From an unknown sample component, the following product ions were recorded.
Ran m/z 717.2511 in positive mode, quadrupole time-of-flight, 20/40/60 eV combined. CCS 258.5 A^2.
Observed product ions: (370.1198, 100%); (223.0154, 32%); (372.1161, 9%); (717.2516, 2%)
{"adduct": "[2M+Na]+", "formula": "C17H21N3O3S", "smiles": "c1cc2c(cc1C)N(C(=O)c1[nH]c(C)c(S(N)(=O)=O)c1C)CCC2"}
